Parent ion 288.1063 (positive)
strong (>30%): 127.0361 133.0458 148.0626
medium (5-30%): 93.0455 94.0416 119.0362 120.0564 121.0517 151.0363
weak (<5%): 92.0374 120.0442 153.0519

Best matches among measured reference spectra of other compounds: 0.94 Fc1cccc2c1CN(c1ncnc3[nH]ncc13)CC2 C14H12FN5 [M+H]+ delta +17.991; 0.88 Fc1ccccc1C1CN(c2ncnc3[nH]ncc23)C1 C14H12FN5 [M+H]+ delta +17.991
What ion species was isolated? [M+H]+
Formula: C14H11F2N5
What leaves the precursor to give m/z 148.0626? C8H6F2
What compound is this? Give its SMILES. c12ncnc(N3CCc4ccc(F)c(F)c4C3)c1cn[nH]2
Instrument: Bruker timsTOF Pro 2
CE: 60 eV
Collision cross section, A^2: 163.5
